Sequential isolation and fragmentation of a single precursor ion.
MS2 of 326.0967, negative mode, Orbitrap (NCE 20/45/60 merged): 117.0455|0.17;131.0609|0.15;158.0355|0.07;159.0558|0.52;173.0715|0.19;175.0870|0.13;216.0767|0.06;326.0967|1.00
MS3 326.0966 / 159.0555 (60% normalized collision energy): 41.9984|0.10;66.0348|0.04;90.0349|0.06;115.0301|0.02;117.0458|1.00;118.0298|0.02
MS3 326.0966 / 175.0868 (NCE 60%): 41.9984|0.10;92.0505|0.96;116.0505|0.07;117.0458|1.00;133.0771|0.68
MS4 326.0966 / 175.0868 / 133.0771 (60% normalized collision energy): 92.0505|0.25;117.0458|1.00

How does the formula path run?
C17H16N3O2S-, minus C8H9NOS gives C9H7N2O-
C17H16N3O2S-, minus C7H5NOS gives C10H11N2O-, minus C2H2O gives C8H9N2-
Adduct	[M-H]-
Formula	C17H17N3O2S
Smiles	CC(=O)Nc1ccc(C2=NN(C(C)=O)C(c3cccs3)C2)cc1
